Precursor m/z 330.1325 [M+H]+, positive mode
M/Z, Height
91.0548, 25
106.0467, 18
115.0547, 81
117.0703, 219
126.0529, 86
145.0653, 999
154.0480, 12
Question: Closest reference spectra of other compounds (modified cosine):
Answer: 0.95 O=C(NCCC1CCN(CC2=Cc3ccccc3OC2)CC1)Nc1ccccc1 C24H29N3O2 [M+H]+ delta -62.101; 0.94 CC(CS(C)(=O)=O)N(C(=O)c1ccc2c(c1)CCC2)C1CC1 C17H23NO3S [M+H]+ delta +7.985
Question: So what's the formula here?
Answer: C16H18F3NO3
Question: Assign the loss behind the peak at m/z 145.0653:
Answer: C6H10F3NO2
Question: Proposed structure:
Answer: c1cccc2oc(C(C)C(=O)N(CCOC)CC(F)(F)F)cc12
Question: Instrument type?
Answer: Bruker timsTOF Pro 2
Question: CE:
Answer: 40 eV
